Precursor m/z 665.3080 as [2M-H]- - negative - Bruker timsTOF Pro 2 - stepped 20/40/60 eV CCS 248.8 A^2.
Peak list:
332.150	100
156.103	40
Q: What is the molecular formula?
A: C18H23NO5
Q: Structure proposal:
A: c12ccc(CC(=O)N3CCCC(CCC(=O)O)C3)cc1OCCO2
